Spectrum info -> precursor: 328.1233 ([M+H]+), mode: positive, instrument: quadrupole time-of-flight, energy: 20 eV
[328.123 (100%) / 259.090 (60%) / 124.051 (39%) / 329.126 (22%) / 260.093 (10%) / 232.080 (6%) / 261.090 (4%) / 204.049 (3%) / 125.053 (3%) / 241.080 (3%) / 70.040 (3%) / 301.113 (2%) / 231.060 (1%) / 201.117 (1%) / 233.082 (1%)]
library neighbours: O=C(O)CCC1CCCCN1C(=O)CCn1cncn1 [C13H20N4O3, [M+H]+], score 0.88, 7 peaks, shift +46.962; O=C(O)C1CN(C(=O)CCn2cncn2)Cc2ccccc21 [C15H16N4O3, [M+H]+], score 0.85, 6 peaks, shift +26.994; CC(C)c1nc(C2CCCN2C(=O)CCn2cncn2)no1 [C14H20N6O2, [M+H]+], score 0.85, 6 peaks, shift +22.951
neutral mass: 327.1154
candidate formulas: C12H20ClF2N3O3 (-0.3 ppm), C16H23ClNO2P (+1.6 ppm), C16H17N5OS (+2.0 ppm); 50 CHNOPSFCl formulas within 10 ppm
formula: C16H17N5OS
precursor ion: C16H18N5OS+
fragments: 259.090 C14H15N2OS+, 124.051 C5H6N3O+
groups: amide; benzene ring; thiazole
smiles: O=C(CCn1cncn1)Nc1nc2c3c(ccc2s1)CCCC3
